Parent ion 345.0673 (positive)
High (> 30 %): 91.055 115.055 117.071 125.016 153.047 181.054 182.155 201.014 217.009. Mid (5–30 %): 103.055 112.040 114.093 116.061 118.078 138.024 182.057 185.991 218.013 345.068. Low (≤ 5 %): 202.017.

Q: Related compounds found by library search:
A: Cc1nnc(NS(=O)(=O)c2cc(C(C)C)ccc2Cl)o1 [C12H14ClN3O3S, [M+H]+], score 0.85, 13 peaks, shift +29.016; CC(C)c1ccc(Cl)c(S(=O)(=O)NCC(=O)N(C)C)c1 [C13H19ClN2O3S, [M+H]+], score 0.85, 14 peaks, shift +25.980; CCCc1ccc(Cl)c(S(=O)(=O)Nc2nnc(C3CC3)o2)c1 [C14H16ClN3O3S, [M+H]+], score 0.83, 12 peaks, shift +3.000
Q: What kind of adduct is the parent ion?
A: [M+H]+
Q: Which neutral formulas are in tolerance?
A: C9H14F2N4O6S (-0.5 ppm), C14H17ClN2O4S (+0.8 ppm), C13H9FN8OS (-1.1 ppm), C10H10F2N8O2S (-4.4 ppm), C12H8N8O5 (-5.1 ppm); 122 CHNOPSFCl formulas within 10 ppm
Q: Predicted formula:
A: C14H17ClN2O4S
Q: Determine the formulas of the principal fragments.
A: 217.009 C9H10ClO2S+; 201.014 C9H10ClOS+; 117.071 C9H9+; 115.055 C9H7+; 91.055 C7H7+
Q: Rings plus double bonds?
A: 7
Q: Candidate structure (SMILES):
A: CC(C)c1ccc(Cl)c(S(=O)(=O)NC2CC(=O)N(C)C2=O)c1
Q: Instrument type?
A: Bruker timsTOF Pro 2
Q: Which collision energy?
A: 20/40/60 eV combined
Q: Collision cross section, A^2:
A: 187.1
